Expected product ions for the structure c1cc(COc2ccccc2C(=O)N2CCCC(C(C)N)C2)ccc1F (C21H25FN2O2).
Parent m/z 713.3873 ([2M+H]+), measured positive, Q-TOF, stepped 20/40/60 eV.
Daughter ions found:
large [above 30% of base peak]: 357.1972 [C21H26FN2O2+] | medium [5-30%]: 109.0450 [C7H6F+], 237.1764 | small [below 5%]: 112.1113 [C7H14N+], 129.1408
